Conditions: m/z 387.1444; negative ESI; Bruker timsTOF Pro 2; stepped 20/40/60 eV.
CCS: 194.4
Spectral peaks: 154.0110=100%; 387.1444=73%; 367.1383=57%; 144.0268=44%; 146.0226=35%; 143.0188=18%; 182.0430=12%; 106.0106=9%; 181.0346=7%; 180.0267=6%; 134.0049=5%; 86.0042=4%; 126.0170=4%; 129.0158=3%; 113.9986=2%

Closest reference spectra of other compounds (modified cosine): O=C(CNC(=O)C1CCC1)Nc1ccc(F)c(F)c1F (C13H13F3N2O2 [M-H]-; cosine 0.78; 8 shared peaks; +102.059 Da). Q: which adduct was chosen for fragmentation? [M-H]-. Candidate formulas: C22H23ClF2N2 (-0.3 ppm), C20H19F3N4O (+1.5 ppm), C20H25ClN4S (+7.3 ppm); 117 CHNOPSFCl formulas within 10 ppm. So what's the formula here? C20H19F3N4O. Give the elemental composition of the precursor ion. C20H18F3N4O-. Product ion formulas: 367.1383 C20H17F2N4O-; 154.0110 C7H2F2NO-; 146.0226 C6H3F3N-. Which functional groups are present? amide; benzene ring; pyrazole; aryl fluoride. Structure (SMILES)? Cc1nn(-c2ccccc2)c(C)c1NC(C)C(=O)Nc1ccc(F)c(F)c1F.
